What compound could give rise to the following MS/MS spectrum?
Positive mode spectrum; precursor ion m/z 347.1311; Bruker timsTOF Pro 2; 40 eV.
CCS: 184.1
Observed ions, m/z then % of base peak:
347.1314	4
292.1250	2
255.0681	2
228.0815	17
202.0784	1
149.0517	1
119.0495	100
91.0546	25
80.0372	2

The [M+H]+ assignment implies a neutral mass of 347.1311 - 1.0073 = 346.1238 Da.
Elemental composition C20H15FN4O (+2.4 ppm, RDBE 15), picked from 80 formulas within 10 ppm.
Identify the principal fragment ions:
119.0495 C8H7O+, loss of C12H9FN4
91.0546 C7H7+, loss of C13H9FN4O
Cleavage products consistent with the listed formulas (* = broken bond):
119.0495 *C(=O)c1ccc(C)cc1
91.0546 *c1ccc(C)cc1
Our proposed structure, Cc1ccc(C(=O)Nc2c(-c3ccc(F)cc3)nc3ncccn23)cc1, matches the formula C20H15FN4O.
